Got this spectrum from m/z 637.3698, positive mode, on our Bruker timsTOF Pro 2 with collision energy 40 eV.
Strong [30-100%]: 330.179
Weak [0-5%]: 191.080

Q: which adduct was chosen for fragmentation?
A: [2M+Na]+
Q: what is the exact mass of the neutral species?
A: 307.1896
Q: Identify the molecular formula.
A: C16H25N3O3
Q: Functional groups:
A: carboxylic acid, amide, piperidine, pyrazole
Q: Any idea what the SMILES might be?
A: CC(C)c1cc(C(=O)N2CCCCC2CCC(=O)O)nn1C
Q: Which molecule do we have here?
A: 3-{1-[1-methyl-5-(propan-2-yl)-1H-pyrazole-3-carbonyl]piperidin-2-yl}propanoic acid
